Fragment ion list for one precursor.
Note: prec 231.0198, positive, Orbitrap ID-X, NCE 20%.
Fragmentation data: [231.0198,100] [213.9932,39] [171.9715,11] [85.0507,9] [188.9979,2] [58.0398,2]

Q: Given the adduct [M+H]+, what is the neutral mass? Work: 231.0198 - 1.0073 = 230.0125 Da.
Candidates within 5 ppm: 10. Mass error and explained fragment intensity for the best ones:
C9H5F3N2S -0.1 ppm, 65%
C8H8Cl2N4 -0.3 ppm, 100%
C6H4ClFN6O +2.6 ppm, 100%
Equal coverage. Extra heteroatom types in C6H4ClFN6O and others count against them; C8H8Cl2N4 stands (-0.3 ppm, RDBE 6).
Fragment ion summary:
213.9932 C8H6Cl2N3+, loss of ammonia (H3N)
171.9715 C7H4Cl2N+, loss of CH5N3
85.0507 C2H5N4+, loss of C6H4Cl2
Record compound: guanabenz [C8H8Cl2N4] NC(N)=NN=Cc1c(Cl)cccc1Cl
What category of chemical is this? Benzene and substituted derivatives / Halobenzenes
